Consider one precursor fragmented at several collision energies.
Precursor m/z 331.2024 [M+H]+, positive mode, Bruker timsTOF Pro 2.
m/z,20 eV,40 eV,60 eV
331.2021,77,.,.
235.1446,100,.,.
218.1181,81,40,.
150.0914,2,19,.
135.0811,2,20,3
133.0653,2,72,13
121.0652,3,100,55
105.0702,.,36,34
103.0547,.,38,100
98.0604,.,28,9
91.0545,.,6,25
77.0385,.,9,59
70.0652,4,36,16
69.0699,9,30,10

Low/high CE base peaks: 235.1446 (C13H19N2O2+) / 103.0547 (C8H7+).
Fragments: 235.1446 C13H19N2O2+; 218.1181 C13H16NO2+; 150.0914 C9H12NO+; 135.0811 C9H11O+; 133.0653 C9H9O+; 121.0652 C8H9O+; 105.0702 C8H9+; 103.0547 C8H7+
Formula: C19H26N2O3
Smiles: CC1CC(C(=O)NCCc2ccc(OCC(=O)NC3CC3)cc2)C1
